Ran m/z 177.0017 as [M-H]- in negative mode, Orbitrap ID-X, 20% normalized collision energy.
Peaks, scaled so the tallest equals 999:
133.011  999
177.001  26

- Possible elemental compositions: C9H6O2S (+0.7 ppm)
- State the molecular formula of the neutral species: C9H6O2S
- Major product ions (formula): 133.011 C8H5S-
- Compound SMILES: s1c(C(=O)O)cc2ccccc12
